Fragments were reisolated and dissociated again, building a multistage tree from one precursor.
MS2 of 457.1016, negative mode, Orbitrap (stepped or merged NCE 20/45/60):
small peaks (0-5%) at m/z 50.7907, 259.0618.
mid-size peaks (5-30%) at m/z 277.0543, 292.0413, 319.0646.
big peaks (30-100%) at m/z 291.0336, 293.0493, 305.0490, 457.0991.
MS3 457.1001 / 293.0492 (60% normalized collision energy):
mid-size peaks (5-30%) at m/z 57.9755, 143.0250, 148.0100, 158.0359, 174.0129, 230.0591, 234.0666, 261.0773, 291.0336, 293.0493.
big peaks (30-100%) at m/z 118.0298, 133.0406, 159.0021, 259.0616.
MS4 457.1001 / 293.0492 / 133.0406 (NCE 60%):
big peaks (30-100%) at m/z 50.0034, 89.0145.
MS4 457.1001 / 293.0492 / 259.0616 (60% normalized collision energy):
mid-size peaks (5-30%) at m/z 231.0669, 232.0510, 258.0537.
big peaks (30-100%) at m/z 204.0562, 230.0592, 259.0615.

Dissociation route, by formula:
C21H21N4O4S2-, minus C6H12O3S gives C15H9N4OS-, minus H2S gives C15H7N4O-
{"adduct": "[M-H]-", "formula": "C21H22N4O4S2", "class": "Benzodiazines", "smiles": "c1cc(Nc2ncnc3cc(OCCO)c(S(=O)(=O)C(C)(C)C)cc23)cc2ncsc12", "name": "RIP2 kinase inhibitor 1"}
